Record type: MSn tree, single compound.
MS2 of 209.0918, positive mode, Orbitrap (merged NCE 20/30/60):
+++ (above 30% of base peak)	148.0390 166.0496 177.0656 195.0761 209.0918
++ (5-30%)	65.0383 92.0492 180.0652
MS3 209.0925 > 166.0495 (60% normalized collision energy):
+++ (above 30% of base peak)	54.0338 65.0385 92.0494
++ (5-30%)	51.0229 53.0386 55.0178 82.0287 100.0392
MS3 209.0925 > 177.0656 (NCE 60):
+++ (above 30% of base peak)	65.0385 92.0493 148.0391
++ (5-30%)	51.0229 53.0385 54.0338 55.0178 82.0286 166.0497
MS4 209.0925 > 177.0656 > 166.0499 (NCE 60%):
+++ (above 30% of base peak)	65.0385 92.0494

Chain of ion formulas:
C10H13N2O3+ -(C2H5N)-> C8H8NO3+
C10H13N2O3+ -(CH4O)-> C9H9N2O2+
Adduct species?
[M+H]+
Formula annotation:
C10H12N2O3
Output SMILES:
COC(=O)c1c[nH]c2c(c1=O)CNCC2
